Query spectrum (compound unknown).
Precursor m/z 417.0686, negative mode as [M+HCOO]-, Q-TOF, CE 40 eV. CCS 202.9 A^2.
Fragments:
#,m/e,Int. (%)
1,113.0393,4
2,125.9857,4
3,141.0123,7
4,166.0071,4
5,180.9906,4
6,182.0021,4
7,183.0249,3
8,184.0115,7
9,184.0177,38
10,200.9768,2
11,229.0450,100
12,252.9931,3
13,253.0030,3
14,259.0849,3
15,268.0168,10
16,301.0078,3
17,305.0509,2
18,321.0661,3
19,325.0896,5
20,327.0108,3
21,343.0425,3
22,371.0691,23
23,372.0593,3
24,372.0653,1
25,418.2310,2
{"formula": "C19H17ClN2O2S", "smiles": "COc1cc(C(=O)NCCc2csc(-c3ccccc3)n2)ccc1Cl"}
